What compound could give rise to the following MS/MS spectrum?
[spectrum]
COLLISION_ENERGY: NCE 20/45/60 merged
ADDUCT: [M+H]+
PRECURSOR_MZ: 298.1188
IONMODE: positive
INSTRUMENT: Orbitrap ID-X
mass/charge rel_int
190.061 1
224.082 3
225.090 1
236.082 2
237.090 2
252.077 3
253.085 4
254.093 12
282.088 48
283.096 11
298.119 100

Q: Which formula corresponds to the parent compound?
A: C16H15N3O3
Q: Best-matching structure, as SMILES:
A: COc1cc2ncnc(Nc3ccc(O)cc3)c2cc1OC
Q: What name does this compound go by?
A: JANEX-1
